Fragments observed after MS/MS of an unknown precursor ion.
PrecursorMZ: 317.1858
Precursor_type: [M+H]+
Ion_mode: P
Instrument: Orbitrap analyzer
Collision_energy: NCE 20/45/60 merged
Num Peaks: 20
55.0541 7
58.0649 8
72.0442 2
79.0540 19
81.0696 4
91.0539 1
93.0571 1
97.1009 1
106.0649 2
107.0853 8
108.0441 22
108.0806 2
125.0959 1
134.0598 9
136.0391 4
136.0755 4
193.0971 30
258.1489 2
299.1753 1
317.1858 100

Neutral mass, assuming [M+H]+: 317.1858 - 1.0073 = 316.1785 Da.
Against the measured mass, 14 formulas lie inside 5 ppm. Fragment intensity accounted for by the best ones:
C18H24N2O3 -0.5 ppm, 100%
C13H25ClN6O +2.2 ppm, 89%
C11H24N8OS -2.7 ppm, 74%
C12H25N6O2P +2.7 ppm, 99%
C11H21FN8O2 +4.3 ppm, 99%
Since C18H24N2O3 explains more fragment intensity than any rival, it was chosen (-0.5 ppm, RDBE 8).
Key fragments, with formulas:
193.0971 C10H13N2O2+, loss of C8H12O
134.0598 C8H8NO+, loss of C10H17NO2
108.0441 C6H6NO+, loss of C12H19NO2
107.0853 C8H11+, loss of C10H14N2O3
79.0540 C6H7+, loss of C12H18N2O3
Substructure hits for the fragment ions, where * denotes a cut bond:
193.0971 *Nc1ccc2c(c1)C(=O)N(C)CCO2
Answer: C18H24N2O3, c1c(NC(=O)CCC2CCCC2)ccc2c1C(=O)N(C)CCO2
